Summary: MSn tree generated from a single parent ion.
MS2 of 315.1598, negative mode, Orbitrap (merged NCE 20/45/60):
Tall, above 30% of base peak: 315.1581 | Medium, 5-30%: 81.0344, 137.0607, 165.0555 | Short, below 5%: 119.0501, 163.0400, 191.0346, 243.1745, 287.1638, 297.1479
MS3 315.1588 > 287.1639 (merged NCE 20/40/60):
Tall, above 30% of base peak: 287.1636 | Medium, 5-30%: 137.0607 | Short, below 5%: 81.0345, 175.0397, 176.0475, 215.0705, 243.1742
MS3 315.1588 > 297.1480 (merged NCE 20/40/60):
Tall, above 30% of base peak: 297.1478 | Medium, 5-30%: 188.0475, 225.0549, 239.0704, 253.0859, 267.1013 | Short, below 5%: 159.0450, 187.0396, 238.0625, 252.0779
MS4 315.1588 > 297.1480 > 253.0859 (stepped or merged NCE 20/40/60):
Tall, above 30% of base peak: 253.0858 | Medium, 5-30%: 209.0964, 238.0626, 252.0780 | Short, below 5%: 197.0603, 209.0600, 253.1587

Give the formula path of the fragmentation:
C19H23O4- -(CO)-> C18H23O3-
C19H23O4- -(H2O)-> C19H21O3- -(C3H8)-> C16H13O3-
Adduct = [M-H]-
Formula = C19H24O4
Class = Carbonyl compounds
Smiles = CCC(C)C=C(C)C=CC(=O)Cc1cc(O)c(C)c(O)c1C=O
Name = 6-[(3E,5E,7S)-5,7-dimethyl-2-oxonona-3,5-dienyl]-2,4-dihydroxy-3-methylbenzaldehyde
Reported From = Penicillium sclerotiorum, Aspergillus nidulans
